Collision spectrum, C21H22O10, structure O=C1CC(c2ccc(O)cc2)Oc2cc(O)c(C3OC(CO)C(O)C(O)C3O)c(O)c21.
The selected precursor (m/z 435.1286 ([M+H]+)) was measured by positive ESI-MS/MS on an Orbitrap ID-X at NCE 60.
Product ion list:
strong (>30%): 85.0281 121.0281 165.0182 177.0184 183.0290 191.0339 195.0289 231.0290
